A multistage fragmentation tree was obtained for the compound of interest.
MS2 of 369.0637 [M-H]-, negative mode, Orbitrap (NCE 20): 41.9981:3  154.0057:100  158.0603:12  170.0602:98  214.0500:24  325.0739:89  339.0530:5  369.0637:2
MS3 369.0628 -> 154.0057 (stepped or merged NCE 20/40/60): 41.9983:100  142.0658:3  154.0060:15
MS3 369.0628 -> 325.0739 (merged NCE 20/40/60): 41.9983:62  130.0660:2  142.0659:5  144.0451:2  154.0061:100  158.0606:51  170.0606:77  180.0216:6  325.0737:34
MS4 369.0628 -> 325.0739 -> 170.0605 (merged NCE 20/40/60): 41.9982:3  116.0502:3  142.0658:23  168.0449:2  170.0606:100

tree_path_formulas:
C19H14ClN2O4- -(C12H9NO3)-> C7H5ClNO-
C19H14ClN2O4- -(CO2)-> C18H14ClN2O2- -(C7H6ClNO)-> C11H8NO-
formula: C19H15ClN2O4
smiles: O=C(NC(Cc1cc(=O)[nH]c2ccccc12)C(=O)O)c1ccc(Cl)cc1
name: rebamipide
